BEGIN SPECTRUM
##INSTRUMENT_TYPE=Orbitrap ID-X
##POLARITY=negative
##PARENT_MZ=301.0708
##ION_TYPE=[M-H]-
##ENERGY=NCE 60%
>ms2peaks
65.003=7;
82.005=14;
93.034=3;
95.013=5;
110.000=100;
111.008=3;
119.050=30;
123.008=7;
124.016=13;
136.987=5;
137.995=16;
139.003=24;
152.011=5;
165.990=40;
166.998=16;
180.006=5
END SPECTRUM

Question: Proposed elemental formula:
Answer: C16H14O6
Question: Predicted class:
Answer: Phenylpropanoids and polyketides > Flavonoids
Question: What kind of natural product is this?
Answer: Shikimates and Phenylpropanoids; Flavonoids; Flavanones
Question: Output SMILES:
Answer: COc1c(O)cc2c(c1O)C(=O)CC(c1ccc(O)cc1)O2
Question: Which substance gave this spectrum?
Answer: 6-Methoxynaringenin
